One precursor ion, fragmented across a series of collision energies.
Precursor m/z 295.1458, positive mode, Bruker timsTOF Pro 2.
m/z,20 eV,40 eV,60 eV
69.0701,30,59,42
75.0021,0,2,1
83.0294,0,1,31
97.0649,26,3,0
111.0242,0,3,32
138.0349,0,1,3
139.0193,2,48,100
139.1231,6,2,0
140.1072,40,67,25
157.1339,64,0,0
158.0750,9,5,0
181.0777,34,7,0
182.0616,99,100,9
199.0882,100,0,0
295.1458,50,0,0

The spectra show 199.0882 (C9H12FN2O2+) as the strongest signal at low energy, with 139.0193 (C7H4FO2+) taking its place at high energy.
1. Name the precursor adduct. [M+H]+
2. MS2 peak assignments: 199.0882 C9H12FN2O2+; 182.0616 C9H9FNO2+; 181.0777 C9H10FN2O+; 157.1339 C8H17N2O+; 140.1072 C8H14NO+; 139.0193 C7H4FO2+; 111.0242 C6H4FO+; 97.0649 C6H9O+
3. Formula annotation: C15H19FN2O3
4. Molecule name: N-[2-(cyclopentylformamido)ethyl]-5-fluoro-2-hydroxybenzamide
5. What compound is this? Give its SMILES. C1CCC(C(=O)NCCNC(=O)c2cc(F)ccc2O)C1
